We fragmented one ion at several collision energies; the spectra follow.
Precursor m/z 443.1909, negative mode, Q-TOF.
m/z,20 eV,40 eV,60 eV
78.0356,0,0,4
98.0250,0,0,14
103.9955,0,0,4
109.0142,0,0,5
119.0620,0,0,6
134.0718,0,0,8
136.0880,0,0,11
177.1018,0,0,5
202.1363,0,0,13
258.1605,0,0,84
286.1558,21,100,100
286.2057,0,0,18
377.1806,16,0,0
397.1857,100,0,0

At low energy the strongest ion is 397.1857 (C19H24F3N4O2-), but at high energy 286.1558 (C16H20N3O2-) outgrows it.
{"adduct": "[M+HCOO]-", "formula": "C19H25F3N4O2", "smiles": "O=C(NC1CCCc2cn(C3CCCC3)nc21)C1CC(=O)N(CC(F)(F)F)C1"}
